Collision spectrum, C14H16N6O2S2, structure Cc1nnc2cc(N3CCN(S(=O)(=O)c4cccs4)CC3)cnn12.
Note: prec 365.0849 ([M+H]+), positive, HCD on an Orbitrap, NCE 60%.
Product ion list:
ProductMz    height
  135.066        24
  148.074        21
  149.082        16
  162.077        93
  163.085        63
  176.093       100
  190.109        63
  217.120        48
